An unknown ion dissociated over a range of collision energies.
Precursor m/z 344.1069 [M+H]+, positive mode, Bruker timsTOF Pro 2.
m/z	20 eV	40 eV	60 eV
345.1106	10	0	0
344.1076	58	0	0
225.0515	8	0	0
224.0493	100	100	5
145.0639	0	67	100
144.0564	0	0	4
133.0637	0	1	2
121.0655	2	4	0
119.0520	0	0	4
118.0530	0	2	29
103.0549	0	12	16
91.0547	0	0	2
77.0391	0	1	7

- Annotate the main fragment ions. 103.0549 C8H7+
- Top-ranked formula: C17H17N3O3S
- Connectivity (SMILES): CS(=O)(=O)c1ccc2ncnc(NC(CO)c3ccccc3)c2c1
